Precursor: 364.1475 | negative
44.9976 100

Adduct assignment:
[M+HCOO]-
Formula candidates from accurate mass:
C17H19F2N3O (-1.0 ppm), C12H25N5OS2 (-2.4 ppm), C12H17N9O2 (-3.8 ppm); 15 CHNOPSFCl formulas within 5 ppm
Elemental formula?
C17H19F2N3O
Molecular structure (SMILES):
c1nc2ccccc2n1C1CN(C(=O)C2CCC(F)(F)CC2)C1
Instrument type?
Orbitrap ID-X
Collision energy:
NCE 15
